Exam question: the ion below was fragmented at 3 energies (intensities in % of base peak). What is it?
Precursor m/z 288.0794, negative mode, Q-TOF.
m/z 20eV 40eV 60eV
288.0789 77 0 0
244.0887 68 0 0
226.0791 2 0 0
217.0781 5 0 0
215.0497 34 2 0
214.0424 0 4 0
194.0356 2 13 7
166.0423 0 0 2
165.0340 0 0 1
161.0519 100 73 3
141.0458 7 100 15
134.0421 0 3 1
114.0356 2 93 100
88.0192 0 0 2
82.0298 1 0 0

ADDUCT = [M-H]-
FRAGMENTS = 244.0887 C13H11FN3O-, 194.0356 C11H4N3O-, 161.0519 C9H6FN2-, 141.0458 C9H5N2-
FORMULA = C14H12FN3O3
SMILES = O=C(NC1(C(=O)O)CC1)c1ccc(-n2cccn2)c(F)c1
NAME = 1-[3-fluoro-4-(1H-pyrazol-1-yl)benzamido]cyclopropane-1-carboxylic acid
